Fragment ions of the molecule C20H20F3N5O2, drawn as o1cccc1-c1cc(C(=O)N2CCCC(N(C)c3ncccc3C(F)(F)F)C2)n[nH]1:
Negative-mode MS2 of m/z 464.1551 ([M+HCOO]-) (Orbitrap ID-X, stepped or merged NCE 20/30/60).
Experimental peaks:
(418.1485; 36) [C20H19F3N5O2-] (175.0479; 100) (135.0363; 23) [C7H4FN2-]
